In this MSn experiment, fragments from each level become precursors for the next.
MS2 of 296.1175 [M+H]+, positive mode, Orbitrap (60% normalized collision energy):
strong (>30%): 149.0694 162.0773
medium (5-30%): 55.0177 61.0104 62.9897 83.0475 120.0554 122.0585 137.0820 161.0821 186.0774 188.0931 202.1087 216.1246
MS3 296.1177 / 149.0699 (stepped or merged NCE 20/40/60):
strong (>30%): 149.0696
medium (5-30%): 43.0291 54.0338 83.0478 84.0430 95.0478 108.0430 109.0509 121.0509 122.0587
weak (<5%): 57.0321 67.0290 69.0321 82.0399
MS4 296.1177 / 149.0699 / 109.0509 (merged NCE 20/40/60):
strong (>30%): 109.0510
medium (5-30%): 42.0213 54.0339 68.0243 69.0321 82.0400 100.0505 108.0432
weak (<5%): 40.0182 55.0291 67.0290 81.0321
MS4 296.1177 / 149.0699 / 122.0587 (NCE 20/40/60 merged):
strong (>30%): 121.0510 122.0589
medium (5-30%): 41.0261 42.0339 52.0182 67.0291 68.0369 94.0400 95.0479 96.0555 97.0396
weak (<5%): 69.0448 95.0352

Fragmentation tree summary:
C12H18N5O2S+, minus C6H11O2S gives C6H7N5+, minus C2H2N gives C4H5N4+
C12H18N5O2S+, minus C6H11O2S gives C6H7N5+, minus CHN gives C5H6N4+
Formula: C12H17N5O2S
What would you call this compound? 3-methanesulfonyl-1-{5-propyl-[1,2,4]triazolo[1,5-a]pyrimidin-7-yl}azetidine
Translate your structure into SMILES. CCCc1cc(N2CC(S(C)(=O)=O)C2)n2ncnc2n1
